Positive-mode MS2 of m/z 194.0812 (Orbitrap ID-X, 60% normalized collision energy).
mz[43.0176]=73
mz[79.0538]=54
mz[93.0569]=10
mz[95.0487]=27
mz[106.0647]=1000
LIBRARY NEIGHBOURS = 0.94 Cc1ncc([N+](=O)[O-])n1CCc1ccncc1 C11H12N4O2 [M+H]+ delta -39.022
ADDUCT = [M+H]+
FORMULA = C10H11NO3
CLASS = Benzene and substituted derivatives
NAME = actarit
SMILES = CC(=O)Nc1ccc(CC(=O)O)cc1
